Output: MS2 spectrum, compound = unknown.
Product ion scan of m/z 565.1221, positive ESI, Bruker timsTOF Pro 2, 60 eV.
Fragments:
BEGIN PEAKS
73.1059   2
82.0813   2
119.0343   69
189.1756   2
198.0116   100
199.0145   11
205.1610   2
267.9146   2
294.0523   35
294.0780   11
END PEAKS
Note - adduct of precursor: [2M+Na]+
Which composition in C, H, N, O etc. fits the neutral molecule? C15H13NO2S
Propose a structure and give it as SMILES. Cc1cnc(CS(=O)c2ccc3ccccc3c2)o1
